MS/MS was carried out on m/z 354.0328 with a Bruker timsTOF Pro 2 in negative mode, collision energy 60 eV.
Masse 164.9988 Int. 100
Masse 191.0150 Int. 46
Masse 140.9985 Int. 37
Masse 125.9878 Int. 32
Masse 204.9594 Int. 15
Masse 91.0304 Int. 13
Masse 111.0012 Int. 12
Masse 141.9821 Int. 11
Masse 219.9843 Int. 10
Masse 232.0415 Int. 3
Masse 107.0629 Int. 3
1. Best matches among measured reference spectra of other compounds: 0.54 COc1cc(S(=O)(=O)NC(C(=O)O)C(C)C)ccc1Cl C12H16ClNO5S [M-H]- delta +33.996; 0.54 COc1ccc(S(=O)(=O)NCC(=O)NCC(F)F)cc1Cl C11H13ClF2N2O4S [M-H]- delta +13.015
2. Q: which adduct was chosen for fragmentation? [M-H]-
3. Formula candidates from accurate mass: C14H14ClN3O4S (+2.0 ppm), C9H15Cl2N7O2S (+4.4 ppm), C15H6F5N3O2 (+5.8 ppm), C10H10ClN9O2S (+9.6 ppm); 133 CHNOPSFCl formulas within 10 ppm
4. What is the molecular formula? C14H14ClN3O4S
5. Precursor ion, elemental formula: C14H13ClN3O4S-
6. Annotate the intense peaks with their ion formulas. 219.9843 C7H7ClNO3S-, 111.0012 C6H4Cl-
7. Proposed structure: COc1ccc(S(=O)(=O)Nc2cccc(NC(N)=O)c2)cc1Cl
